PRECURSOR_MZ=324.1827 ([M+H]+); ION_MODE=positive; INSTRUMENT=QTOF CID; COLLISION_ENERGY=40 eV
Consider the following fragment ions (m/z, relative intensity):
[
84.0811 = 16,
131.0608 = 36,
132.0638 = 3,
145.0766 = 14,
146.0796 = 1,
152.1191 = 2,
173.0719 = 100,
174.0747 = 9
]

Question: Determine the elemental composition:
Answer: C18H21N5O
Question: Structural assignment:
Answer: [nH]1c(CCC(=O)N2CCCC(n3cccn3)C2)nc2ccccc12
